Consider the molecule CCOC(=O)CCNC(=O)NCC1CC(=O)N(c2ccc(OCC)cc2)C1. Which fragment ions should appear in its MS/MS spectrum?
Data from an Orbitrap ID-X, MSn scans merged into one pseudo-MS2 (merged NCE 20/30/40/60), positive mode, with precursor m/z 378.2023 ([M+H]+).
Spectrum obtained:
98.060 / 0.25 C5H8NO+ | 108.044 / 0.32 C6H6NO+ | 109.052 / 0.48 C6H7NO+ | 118.086 / 0.55 C5H12NO2+ | 137.083 / 0.43 C8H11NO+ | 235.144 / 1.00 C13H19N2O2+ | 261.123 / 0.92 C14H17N2O3+ | 332.160 / 0.67 C17H22N3O4+
